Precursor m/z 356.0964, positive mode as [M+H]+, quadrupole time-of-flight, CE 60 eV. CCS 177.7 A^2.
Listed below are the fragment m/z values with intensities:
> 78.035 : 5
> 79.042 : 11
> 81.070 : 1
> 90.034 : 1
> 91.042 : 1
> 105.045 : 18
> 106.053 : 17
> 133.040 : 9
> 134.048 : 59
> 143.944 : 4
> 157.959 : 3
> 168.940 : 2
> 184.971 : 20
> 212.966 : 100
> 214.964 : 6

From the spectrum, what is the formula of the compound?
C15H22BrN3O2
Tentative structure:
Cc1ncc(Br)cc1NC(=O)N1CCCC(CCO)CC1
Exam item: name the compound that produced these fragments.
N-(5-bromo-2-methylpyridin-3-yl)-4-(2-hydroxyethyl)azepane-1-carboxamide
